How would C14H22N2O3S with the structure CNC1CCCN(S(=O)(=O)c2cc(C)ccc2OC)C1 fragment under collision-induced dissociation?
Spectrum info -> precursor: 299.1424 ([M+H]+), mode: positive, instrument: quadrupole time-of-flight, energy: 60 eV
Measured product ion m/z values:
| m/z | rel. int. | ion |
|---|---|---|
| 65.039 | 8 | C5H5+ |
| 77.039 | 25 | C6H5+ |
| 82.066 | 2 | C5H8N+ |
| 91.054 | 100 | C7H7+ |
| 93.070 | 4 | C7H9+ |
| 105.034 | 6 | C7H5O+ |
| 106.041 | 4 | C7H6O+ |
| 109.065 | 3 | C7H9O+ |
Ion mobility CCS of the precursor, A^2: 168.1
